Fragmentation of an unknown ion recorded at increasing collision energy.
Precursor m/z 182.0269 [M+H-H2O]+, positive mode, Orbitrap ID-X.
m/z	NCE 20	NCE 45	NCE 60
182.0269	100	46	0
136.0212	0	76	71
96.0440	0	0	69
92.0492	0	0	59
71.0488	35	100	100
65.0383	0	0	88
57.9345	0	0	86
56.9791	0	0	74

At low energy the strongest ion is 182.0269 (C8H8NO2S+), but at high energy 71.0488 (C4H7O+) outgrows it.
{"fragments": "136.0212 C7H6NS+, 71.0488 C4H7O+", "formula": "C8H9NO3S", "smiles": "O=C(O)c1csc(C2CCCO2)n1", "name": "2-(oxolan-2-yl)-1,3-thiazole-4-carboxylic acid"}
